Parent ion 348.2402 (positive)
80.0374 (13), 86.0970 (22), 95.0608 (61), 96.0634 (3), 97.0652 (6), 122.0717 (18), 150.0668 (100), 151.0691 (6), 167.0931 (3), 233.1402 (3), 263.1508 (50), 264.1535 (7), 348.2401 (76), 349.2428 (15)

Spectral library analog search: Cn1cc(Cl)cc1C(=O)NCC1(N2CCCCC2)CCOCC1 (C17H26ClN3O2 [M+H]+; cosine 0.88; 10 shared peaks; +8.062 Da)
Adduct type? [M+H]+
Anyone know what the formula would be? C18H29N5O2
Which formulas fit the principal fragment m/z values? 263.1508 C13H19N4O2+; 167.0931 C7H11N4O+; 150.0668 C7H8N3O+; 122.0717 C6H8N3+; 97.0652 C6H9O+; 86.0970 C5H12N+; 80.0374 C4H4N2+
Write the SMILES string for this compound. O=C(NCC1(N2CCCCC2)CCOCC1)c1cnc(N(C)C)cn1
Instrument: Bruker timsTOF Pro 2
CE: 20/40/60 eV combined
CCS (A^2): 187.3
